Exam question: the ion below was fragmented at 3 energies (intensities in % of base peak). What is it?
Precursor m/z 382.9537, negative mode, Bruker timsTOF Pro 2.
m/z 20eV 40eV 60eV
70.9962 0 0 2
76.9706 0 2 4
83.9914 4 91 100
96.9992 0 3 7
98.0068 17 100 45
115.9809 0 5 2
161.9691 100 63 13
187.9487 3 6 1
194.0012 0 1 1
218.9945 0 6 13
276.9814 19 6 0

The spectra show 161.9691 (C4H4NO2S2-) as the strongest signal at low energy, with 83.9914 (C3H2NS-) taking its place at high energy.
Question: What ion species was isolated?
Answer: [M-H]-
Question: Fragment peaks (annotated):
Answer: 161.9691 C4H4NO2S2-; 83.9914 C3H2NS-
Question: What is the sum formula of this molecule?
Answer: C12H8ClF3N2O3S2
Question: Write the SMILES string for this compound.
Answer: O=C(CS(=O)(=O)c1nccs1)Nc1c(Cl)cccc1C(F)(F)F
Question: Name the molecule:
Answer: N-[2-chloro-6-(trifluoromethyl)phenyl]-2-(1,3-thiazole-2-sulfonyl)acetamide
